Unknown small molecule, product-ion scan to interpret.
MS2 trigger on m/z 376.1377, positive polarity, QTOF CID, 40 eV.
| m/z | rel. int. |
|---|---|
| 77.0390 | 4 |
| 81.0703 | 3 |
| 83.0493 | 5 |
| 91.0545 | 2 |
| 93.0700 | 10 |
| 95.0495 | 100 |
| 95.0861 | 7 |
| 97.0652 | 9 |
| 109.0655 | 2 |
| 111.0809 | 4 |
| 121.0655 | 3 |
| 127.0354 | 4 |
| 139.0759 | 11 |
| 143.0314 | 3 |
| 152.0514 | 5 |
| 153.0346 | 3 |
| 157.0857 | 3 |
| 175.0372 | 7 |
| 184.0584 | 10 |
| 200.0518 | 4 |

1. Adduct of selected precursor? [M+H]+
2. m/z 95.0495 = C6H7O+
3. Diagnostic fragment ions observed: 77.0390 = phenyl
4. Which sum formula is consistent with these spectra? C17H20F3NO5
5. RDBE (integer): 7
6. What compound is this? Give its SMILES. O=C(COc1ccccc1C(F)(F)F)NCC(C(=O)O)C1CCOCC1
